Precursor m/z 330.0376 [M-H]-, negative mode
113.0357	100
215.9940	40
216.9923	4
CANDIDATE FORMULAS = C15H13N3O2S2 (-0.1 ppm), C17H14ClNO2S (+4.5 ppm), C15H7F6NO (+5.1 ppm), C13H10N5O4P (-6.5 ppm), C8H13F3N5O2PS (-9.3 ppm); 95 CHNOPSFCl formulas within 10 ppm
FORMULA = C15H13N3O2S2
FRAGMENTS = 215.9940 C11H6NS2-, 113.0357 C4H5N2O2-
RDBE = 11
SMILES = CNC(=O)CNC(=O)c1ccc(-c2nc3ccccc3s2)s1
NAME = 2-{[5-(1,3-benzothiazol-2-yl)thiophen-2-yl]formamido}-N-methylacetamide
INSTRUMENT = Bruker timsTOF Pro 2
COLLISION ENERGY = 20/40/60 eV combined
CCS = 194.0
